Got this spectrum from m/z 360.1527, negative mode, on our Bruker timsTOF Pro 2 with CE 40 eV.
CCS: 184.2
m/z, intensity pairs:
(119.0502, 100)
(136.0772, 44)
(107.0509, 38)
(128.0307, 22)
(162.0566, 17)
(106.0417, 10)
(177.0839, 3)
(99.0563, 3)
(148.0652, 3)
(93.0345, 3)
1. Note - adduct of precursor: [M-H]-
2. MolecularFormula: C19H21F2N3O2
3. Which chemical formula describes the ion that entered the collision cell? C19H20F2N3O2-
4. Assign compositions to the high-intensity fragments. 136.0772 C8H10NO-, 128.0307 C6H4F2N-, 119.0502 C8H7O-
5. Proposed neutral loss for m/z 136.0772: C11H10F2N2O
6. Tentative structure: c1ccc(F)c(N2CCC(NC(=O)NCCc3cccc(O)c3)C2)c1F
